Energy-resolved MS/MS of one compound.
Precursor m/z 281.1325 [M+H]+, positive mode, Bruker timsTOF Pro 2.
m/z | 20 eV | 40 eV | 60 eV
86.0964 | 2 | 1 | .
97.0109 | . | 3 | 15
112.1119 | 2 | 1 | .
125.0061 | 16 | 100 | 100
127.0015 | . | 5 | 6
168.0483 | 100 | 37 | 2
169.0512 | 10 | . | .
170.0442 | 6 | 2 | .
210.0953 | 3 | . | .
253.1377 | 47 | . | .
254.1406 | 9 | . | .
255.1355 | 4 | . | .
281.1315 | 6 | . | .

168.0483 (C8H10NOS+) dominates at low energy and 125.0061 (C6H5OS+) at high energy.
formula	C14H20N2O2S
smiles	CCCC1(C)C(=O)NCCN1C(=O)c1ccc(C)s1
